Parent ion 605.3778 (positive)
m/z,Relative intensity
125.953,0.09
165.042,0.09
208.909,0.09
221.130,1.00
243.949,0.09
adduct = [2M+Na]+
neutral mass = 291.1947
formula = C16H25N3O2
precursor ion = C32H50N6NaO4+
groups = amide, tertiary amine, pyrrolidine
name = 3-ethyl-9-[5-(propan-2-yl)-1,2-oxazole-3-carbonyl]-3,9-diazabicyclo[4.2.1]nonane
smiles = n1oc(C(C)C)cc1C(=O)N1C2CCC1CN(CC)CC2
instrument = Bruker timsTOF Pro 2
collision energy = 60 eV
ccs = 260.5
